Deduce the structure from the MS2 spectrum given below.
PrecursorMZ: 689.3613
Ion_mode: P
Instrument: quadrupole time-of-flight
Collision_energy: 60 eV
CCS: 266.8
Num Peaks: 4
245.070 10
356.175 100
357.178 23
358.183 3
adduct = [2M+Na]+
formula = C18H24FN3O2
smiles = CC1(C)C2CN(C(=O)NCCNC(=O)Cc3cccc(F)c3)CC21
